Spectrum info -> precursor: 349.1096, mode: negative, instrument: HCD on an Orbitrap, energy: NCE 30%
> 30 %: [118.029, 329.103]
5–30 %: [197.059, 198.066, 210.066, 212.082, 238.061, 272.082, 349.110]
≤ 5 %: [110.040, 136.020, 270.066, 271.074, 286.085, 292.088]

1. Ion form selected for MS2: [M-H]-
2. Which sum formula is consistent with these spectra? C19H15FN4O2
3. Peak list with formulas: 329.103 C19H13N4O2-; 238.061 C13H8N3O2-; 212.082 C12H10N3O-; 197.059 C11H7N3O-; 118.029 C7H4NO-
4. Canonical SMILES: Cc1nnc(-c2ccc3ccn(CC(=O)Nc4ccccc4F)c3c2)o1
